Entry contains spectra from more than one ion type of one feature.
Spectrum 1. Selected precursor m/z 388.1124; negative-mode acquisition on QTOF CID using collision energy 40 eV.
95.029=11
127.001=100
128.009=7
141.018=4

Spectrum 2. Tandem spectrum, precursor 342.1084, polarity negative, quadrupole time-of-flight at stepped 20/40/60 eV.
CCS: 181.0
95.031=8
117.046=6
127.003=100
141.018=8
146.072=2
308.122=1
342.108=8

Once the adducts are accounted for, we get 343.1142 from 388.1124 as [M+HCOO]-; 343.1157 from 342.1084 as [M-H]-.
Composition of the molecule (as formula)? C18H18FN3OS. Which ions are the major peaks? from the [M-H]- precursor, 141.018 C7H6FS-, 127.003 C6H4FS-, 117.046 C7H5N2-, 95.031 C6H4F-. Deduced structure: CCn1c(CNC(=O)CSc2ccc(F)cc2)nc2ccccc21.
